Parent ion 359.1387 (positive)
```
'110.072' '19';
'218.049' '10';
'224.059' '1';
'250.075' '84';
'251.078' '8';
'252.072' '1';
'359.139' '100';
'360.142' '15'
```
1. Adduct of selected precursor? [M+H]+
2. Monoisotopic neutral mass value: 358.1309
3. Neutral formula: C17H19ClN6O
4. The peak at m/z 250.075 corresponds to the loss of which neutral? C5H7N3
5. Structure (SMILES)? COC1CC(c2nnc3n2CCC3)N(c2ncc(Cl)c(C)c2C#N)C1
6. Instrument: Bruker timsTOF Pro 2
7. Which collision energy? 20 eV
8. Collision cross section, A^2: 184.7
